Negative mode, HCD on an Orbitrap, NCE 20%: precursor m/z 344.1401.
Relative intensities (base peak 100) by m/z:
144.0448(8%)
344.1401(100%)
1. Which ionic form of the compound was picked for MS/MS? [M-H]-
2. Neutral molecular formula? C21H19N3O2
3. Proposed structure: Cn1cc(CCNC(=O)c2cc(=O)[nH]c3ccccc23)c2ccccc21
